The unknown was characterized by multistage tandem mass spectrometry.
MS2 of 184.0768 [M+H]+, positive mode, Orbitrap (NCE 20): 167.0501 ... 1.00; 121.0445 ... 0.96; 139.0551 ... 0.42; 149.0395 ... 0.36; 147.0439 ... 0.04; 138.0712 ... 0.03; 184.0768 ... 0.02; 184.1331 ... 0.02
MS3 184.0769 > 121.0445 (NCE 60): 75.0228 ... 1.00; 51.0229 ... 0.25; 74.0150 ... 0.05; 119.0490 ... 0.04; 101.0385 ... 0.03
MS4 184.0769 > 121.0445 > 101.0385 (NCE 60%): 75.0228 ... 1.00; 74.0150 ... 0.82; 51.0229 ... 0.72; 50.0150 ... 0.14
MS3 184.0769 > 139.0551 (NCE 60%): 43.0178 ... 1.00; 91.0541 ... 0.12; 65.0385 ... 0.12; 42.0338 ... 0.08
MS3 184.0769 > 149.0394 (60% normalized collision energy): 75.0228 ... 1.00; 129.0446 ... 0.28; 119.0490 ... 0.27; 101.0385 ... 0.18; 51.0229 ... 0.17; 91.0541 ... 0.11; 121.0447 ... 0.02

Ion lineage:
C9H11FNO2+ -(CH5NO2)-> C8H6F+ -(FH)-> C8H5+
C9H11FNO2+ -(CH3NO)-> C8H8FO+
C9H11FNO2+ -(H5NO)-> C9H6FO+
{"formula": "C9H10FNO2", "smiles": "CC(N)(C(=O)O)c1ccccc1F"}
